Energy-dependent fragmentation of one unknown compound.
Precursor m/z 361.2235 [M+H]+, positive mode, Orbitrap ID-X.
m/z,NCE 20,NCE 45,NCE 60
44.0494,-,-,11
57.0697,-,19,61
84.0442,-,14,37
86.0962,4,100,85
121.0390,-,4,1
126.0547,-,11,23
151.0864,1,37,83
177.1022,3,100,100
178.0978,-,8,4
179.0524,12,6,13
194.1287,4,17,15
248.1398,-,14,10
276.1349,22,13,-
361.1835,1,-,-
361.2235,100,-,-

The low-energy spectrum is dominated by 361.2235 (C19H29N4O3+), the high-energy spectrum by 177.1022 (C10H13N2O+).
Peak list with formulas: 276.1349 C14H18N3O3+, 248.1398 C13H18N3O2+, 194.1287 C10H16N3O+, 177.1022 C10H13N2O+, 151.0864 C8H11N2O+, 126.0547 C6H8NO2+, 86.0962 C5H12N+, 84.0442 C4H6NO+
From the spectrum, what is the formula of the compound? C19H28N4O3
Output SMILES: CC(C)CN1CC(C(=O)N2CCN(c3cc(OC)ccn3)CC2)CC1=O
